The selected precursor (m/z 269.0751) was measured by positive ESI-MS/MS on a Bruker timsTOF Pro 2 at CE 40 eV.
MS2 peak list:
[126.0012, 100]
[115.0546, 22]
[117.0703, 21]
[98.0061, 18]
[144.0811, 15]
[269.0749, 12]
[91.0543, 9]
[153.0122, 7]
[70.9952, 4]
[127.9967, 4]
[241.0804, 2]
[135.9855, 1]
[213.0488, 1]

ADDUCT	[M+H]+
NEUTRAL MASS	268.0670
PRECURSOR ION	C15H13N2OS+
FRAGMENTS	117.0703 C9H9+, 115.0546 C9H7+, 91.0543 C7H7+
DIAGNOSTIC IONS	91.0543 = benzyl/tropylium
FORMULA	C15H12N2OS
RDBE	11
GROUPS	benzene ring; thiophene; pyrimidine
SMILES	c1nc(Oc2ccc3c(c2)CCC3)c2sccc2n1
